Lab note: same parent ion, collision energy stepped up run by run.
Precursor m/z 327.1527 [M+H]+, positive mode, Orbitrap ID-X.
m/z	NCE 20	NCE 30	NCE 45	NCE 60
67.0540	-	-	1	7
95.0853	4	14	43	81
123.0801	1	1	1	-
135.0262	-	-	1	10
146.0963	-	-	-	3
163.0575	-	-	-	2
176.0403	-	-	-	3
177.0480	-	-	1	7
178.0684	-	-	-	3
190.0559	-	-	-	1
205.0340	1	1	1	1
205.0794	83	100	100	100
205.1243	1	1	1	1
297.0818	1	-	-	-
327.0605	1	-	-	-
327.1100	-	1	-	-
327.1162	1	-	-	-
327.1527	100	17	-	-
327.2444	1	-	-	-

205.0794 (C11H13N2S+) becomes the base peak at high energy, while 327.1527 (C19H23N2OS+) holds that role at low energy.
Write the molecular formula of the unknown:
C19H22N2OS
Tentative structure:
CCc1ccc(-c2csc(NC(=O)C3CC4CCC3C4)n2)cc1
